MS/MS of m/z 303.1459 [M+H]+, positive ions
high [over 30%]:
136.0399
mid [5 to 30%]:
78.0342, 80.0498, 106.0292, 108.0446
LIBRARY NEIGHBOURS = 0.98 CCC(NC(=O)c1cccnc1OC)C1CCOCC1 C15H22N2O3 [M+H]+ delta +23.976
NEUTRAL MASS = 302.1379
CANDIDATE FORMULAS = C15H18N4O3 (+2.4 ppm), C12H22ClF3N2O (+4.5 ppm), C10H19ClN8O (+5.3 ppm), C9H19N8O2P (+5.8 ppm), C10H18F4N4O2 (+6.7 ppm); 32 CHNOPSFCl formulas within 10 ppm
FORMULA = C15H18N4O3
FRAGMENTS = 136.0399 C7H6NO2+; 108.0446 C6H6NO+; 106.0292 C6H4NO+; 80.0498 C5H6N+; 78.0342 C5H4N+
GROUPS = amide, methoxy, pyridine, piperidine
SMILES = COc1ncccc1C(=O)N1CCC(c2nc(C)no2)CC1
NAME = 2-methoxy-3-[4-(3-methyl-1,2,4-oxadiazol-5-yl)piperidine-1-carbonyl]pyridine
INSTRUMENT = Bruker timsTOF Pro 2
COLLISION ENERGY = 40 eV
CCS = 171.6
